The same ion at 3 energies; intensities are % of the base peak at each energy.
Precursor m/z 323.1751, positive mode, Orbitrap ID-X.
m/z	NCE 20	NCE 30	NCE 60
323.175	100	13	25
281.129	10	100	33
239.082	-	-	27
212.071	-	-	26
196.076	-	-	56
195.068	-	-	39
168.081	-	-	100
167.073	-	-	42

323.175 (C20H23N2O2+) dominates at low energy and 168.081 (C12H10N+) at high energy.
Precursor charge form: [M+H]+
What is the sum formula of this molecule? C20H22N2O2
SMILES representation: c1cccc2c(C(=O)NCCCCCC)cc(-c3ccco3)nc12
